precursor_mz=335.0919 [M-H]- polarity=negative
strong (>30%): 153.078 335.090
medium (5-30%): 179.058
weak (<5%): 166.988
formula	C15H17ClN4O3
smiles	COc1cccc(Cl)c1CC(=O)NC1CCOC1c1ncn[nH]1
name	2-(2-chloro-6-methoxyphenyl)-N-[(2R,3S)-2-(1H-1,2,4-triazol-5-yl)oxolan-3-yl]acetamide
instrument	Bruker timsTOF Pro 2
collision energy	20 eV
ccs	178.7
